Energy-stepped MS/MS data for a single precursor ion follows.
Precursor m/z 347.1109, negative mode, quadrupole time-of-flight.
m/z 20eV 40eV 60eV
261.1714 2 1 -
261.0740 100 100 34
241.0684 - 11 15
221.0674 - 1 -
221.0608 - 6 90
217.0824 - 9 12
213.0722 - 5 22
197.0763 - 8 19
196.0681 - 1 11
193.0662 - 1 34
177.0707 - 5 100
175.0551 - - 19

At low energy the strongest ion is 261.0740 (C15H11F2O2-), but at high energy 177.0707 (C14H9-) outgrows it.
Q: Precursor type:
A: [M-H]-
Q: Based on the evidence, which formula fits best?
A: C19H18F2O4
Q: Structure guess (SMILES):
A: O(c1cc2c(cc1-c1cccc(C(F)F)c1)CCO2)C(C)(C)C(=O)O
